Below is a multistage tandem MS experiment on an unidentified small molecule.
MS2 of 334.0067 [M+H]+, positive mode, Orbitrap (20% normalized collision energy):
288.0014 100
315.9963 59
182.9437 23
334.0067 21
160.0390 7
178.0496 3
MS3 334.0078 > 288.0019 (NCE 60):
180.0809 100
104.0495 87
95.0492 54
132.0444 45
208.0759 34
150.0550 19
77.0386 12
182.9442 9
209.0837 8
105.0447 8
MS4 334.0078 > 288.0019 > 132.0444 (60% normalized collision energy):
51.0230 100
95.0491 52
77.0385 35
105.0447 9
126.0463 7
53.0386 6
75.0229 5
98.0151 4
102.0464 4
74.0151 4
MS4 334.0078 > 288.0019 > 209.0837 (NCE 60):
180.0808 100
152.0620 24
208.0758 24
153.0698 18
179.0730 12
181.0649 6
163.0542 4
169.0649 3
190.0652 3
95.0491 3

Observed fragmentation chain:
C15H13BrNO3+ -(CH2O2)-> C14H11BrNO+ -(C6H5Br)-> C8H6NO+
C15H13BrNO3+ -(CH2O2)-> C14H11BrNO+ -(Br)-> C14H11NO+
formula: C15H12BrNO3
class: Benzenoids > Benzene and substituted derivatives > Benzophenones
smiles: Nc1c(CC(=O)O)cccc1C(=O)c1ccc(Br)cc1
name: Bromfenac
